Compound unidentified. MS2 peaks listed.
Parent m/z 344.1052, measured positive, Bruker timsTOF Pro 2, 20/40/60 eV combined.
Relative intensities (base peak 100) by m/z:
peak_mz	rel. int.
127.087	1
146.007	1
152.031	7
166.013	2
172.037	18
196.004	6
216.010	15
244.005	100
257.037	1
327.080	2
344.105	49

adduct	[M+H]+
formula	C15H16F3N3OS
groups	amide, primary amine, pyridine, pyrrolidine, thiophene, trifluoromethyl
smiles	Cc1c(C(=O)N2CCC(CN)C2)sc2nc(C(F)(F)F)ccc12
name	1-{1-[3-methyl-6-(trifluoromethyl)thieno[2,3-b]pyridine-2-carbonyl]pyrrolidin-3-yl}methanamine
